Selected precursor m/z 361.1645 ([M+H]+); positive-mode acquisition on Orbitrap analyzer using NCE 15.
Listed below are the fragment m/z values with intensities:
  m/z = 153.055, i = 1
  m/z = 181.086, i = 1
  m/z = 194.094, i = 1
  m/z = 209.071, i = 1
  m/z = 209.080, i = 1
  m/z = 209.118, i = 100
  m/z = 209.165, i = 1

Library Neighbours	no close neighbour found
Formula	C20H24O6
Fragments	209.118 C12H17O3+
Class	Benzenoids > Benzene and substituted derivatives > Phenylpropanes
Smiles	COc1cc(C=O)ccc1OC(C)Cc1cc(OC)c(OC)c(OC)c1
